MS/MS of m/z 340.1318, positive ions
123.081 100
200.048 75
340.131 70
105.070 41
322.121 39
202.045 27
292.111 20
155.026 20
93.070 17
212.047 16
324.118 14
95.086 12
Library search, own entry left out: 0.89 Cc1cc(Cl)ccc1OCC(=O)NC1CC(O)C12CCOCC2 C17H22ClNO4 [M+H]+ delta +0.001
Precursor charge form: [M+H]+
Monoisotopic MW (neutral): 339.1237
Formulas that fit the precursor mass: C17H22ClNO4 (+2.3 ppm), C13H15F2N7O2 (-3.0 ppm), C12H22ClF4NO3 (+6.2 ppm); 59 CHNOPSFCl formulas within 10 ppm
Formula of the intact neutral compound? C17H22ClNO4
Key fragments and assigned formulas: 200.048 C9H11ClNO2+; 123.081 C8H11O+; 105.070 C8H9+
Key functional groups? amide; alcohol; benzene ring; aryl chloride
Can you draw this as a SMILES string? Cc1ccc(Cl)c(OCC(=O)NC2CC(O)C23CCOCC3)c1
Instrument: Bruker timsTOF Pro 2
Which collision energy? 20 eV
Collision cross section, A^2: 177.4
